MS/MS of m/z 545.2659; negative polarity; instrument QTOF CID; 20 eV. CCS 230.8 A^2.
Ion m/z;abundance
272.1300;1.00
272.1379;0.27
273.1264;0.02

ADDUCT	[2M-H]-
NEUTRAL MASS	273.1365
FORMULA	C16H19NO3
FRAGMENTS	272.1300 C16H18NO3-
RDBE	8
